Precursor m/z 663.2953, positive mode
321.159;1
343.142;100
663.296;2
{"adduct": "[2M+Na]+", "formula": "C20H20N2O2", "instrument": "Bruker timsTOF Pro 2", "collision_energy": "20/40/60 eV combined", "ccs": "247.8"}
